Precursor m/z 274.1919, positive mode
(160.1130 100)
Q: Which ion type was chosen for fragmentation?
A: [M+H]+
Q: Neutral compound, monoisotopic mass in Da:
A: 273.1841
Q: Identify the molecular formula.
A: C16H23N3O
Q: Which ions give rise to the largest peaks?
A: 160.1130 C11H14N+
Q: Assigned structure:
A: CN(Cc1ccccc1N1CCCC1)C(=O)C1(N)CC1
Q: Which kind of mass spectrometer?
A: Bruker timsTOF Pro 2
Q: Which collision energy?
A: 20 eV
Q: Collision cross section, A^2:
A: 161.3
